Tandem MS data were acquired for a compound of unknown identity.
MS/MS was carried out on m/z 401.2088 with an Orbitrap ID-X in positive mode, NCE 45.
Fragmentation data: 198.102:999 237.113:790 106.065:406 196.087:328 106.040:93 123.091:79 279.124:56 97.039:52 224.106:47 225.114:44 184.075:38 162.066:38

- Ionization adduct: [M+H]+
- Neutral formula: C23H24N6O
- SMILES: n1ccn2c(NCCC(=O)NC(C)c3ccccn3)c(-c3ccc(C)cc3)nc2c1
